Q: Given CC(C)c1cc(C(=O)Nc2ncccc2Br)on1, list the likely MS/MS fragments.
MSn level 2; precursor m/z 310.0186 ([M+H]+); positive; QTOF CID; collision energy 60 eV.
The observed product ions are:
- > 30 %: 68.013 [C3H2NO+], 155.945 [C5H3BrN+]
- 5–30 %: 76.018 [C5H2N+], 93.045 [C5H5N2+], 94.053 [C5H6N2+], 172.971 [C5H6BrN2+], 198.951 [C6H4BrN2O+]
- ≤ 5 %: 67.042 [C4H5N+], 77.026 [C5H3N+], 128.934
CCS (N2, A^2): 161.7
